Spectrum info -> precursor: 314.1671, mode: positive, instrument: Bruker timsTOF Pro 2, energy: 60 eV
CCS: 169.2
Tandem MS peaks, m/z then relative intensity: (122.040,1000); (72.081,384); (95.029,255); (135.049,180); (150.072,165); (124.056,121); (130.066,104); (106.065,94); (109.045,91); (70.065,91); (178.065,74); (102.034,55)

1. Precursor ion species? [M+H]+
2. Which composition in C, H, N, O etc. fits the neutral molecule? C18H20FN3O
3. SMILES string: Fc1ccccc1N1CCC(N(C)CCc2ccncc2)C1=O
